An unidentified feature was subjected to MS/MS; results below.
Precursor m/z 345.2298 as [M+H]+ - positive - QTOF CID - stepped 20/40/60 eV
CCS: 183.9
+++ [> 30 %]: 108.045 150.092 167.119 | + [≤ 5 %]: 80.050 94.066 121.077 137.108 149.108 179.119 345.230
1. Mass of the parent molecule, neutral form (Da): 344.2212
2. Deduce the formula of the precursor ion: C19H29N4O2+
3. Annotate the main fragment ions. 167.119 C9H15N2O+, 150.092 C9H12NO+, 121.077 C7H9N2+, 108.045 C6H6NO+
4. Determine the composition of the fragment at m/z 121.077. C7H9N2+
5. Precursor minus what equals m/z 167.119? C10H14N2O
6. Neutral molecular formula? C19H28N4O2
7. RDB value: 8
8. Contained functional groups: amide, pyrazole
9. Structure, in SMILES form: CCn1nccc1C1OCCC1CNC(=O)c1ccn(C(C)C)c1C
10. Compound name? N-{[(2R,3S)-2-(1-ethyl-1H-pyrazol-5-yl)oxolan-3-yl]methyl}-2-methyl-1-(propan-2-yl)-1H-pyrrole-3-carboxamide
